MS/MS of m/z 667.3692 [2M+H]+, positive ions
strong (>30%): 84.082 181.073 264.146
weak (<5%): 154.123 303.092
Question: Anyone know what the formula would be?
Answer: C16H23N5O3
Question: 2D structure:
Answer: CC(C)C(=O)N1CCC(Nc2c(C#N)c(=O)n(C)c(=O)n2C)CC1
Question: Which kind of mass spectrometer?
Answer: Bruker timsTOF Pro 2
Question: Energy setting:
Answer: 60 eV
Question: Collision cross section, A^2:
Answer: 236.7
